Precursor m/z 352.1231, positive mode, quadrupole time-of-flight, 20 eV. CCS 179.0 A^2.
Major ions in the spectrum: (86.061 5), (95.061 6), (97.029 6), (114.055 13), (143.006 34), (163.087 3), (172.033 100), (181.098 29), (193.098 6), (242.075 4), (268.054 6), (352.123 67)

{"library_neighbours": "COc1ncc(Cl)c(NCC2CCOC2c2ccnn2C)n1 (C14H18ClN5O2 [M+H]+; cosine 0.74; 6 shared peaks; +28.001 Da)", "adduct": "[M+H]+", "formula": "C17H19ClFN3O2", "fragments": "181.098 C9H13N2O2+; 172.033 C8H8ClFN+; 143.006 C7H5ClF+", "smiles": "Fc1c(Cl)cccc1CNCC1CCOC1c1nc(C2CC2)no1"}
